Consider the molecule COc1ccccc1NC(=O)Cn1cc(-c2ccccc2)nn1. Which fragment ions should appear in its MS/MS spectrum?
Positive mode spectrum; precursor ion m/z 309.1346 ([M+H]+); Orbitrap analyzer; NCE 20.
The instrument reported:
309.134; 1000 | 164.070; 189 | 136.076; 172 | 165.078; 128 | 224.107; 122 | 124.076; 85 | 236.107; 58 | 253.134; 50
